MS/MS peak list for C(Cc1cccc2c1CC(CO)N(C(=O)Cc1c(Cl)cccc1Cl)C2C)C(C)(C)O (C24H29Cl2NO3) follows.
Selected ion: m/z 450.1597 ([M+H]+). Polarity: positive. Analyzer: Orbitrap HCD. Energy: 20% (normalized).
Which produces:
* (157.1015 7) "C12H13+"
* (172.1126 5) "C12H14N+"
* (185.1329 8) "C14H17+"
* (187.1486 12) "C14H19+"
* (199.1486 7) "C15H19+"
* (203.9982 32) "C8H8Cl2NO+"
* (211.1486 31) "C16H19+"
* (228.1753 30) "C16H22N+"
* (246.1858 100) "C16H24NO+"
* (264.1963 5) "C16H26NO2+"
* (414.1395 11) "C24H26Cl2NO+"
* (432.1502 43) "C24H28Cl2NO2+"
